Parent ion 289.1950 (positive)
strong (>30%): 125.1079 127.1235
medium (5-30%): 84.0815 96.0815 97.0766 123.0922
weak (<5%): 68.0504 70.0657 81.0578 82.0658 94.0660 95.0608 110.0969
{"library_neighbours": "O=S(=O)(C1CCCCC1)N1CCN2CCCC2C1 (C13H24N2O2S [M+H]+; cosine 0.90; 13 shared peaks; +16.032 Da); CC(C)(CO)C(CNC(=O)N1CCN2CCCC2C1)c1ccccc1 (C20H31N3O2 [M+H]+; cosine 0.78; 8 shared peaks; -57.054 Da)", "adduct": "[M+H]+", "neutral_mass": "288.1871", "candidate_formulas": "C22H24 (-0.3 ppm), C14H28N2O2S (+2.0 ppm), C19H25FO (-4.2 ppm), C16H29ClO2 (+7.3 ppm); 10 CHNOPSFCl formulas within 10 ppm", "formula": "C14H28N2O2S", "fragments": "127.1235 C7H15N2+, 125.1079 C7H13N2+, 123.0922 C7H11N2+, 96.0815 C6H10N+, 84.0815 C5H10N+", "smiles": "CCCC(CCC)S(=O)(=O)N1CCN2CCCC2C1", "instrument": "Bruker timsTOF Pro 2", "collision_energy": "40 eV", "ccs": "169.8"}
